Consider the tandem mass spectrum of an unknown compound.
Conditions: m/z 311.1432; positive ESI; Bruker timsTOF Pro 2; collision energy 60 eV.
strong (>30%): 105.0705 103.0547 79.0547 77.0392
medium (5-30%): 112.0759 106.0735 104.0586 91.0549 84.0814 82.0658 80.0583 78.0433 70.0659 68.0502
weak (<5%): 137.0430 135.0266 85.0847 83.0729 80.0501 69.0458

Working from [M+H]+: M = 311.1432 - 1.0073 = 310.1359 Da.
Formula: C15H22N2O3S, +2.6 ppm, RDBE 6 (one of 36 candidates at 10 ppm).
Identify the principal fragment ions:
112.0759 C6H10NO+, loss of C9H13NO2S
105.0705 C8H9+, loss of C7H14N2O3S
103.0547 C8H7+, loss of C7H16N2O3S
91.0549 C7H7+, loss of C8H16N2O3S; benzyl/tropylium
84.0814 C5H10N+, loss of C10H13NO3S
82.0658 C5H8N+, loss of C10H15NO3S
79.0547 C6H7+, loss of C9H16N2O3S
77.0392 C6H5+, loss of C9H18N2O3S; phenyl
68.0502 C4H6N+, loss of C11H17NO3S
Substructures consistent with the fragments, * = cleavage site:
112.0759 *C1CCN(C(C)=O)C1
105.0705 *c1ccccc1CC
103.0547 *c1ccccc1CC
91.0549 *Cc1ccccc1*
These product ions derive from S(=O)(=O)(NCC1CCN(C(C)=O)C1)c1ccccc1CC, molecular formula C15H22N2O3S.
